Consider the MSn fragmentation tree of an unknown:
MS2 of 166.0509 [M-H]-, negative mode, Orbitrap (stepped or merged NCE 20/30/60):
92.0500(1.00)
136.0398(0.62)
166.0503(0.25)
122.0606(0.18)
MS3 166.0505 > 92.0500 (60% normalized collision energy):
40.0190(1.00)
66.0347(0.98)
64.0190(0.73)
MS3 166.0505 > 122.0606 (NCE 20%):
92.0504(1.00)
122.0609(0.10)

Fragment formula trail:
C8H8NO3- -(C2H2O3)-> C6H6N-
C8H8NO3- -(CO2)-> C7H8NO-
Formula: C8H9NO3
Smiles: O1CCc2[nH]c(C(=O)O)cc2C1
Name: 1H,4H,6H,7H-pyrano[4,3-b]pyrrole-2-carboxylic acid
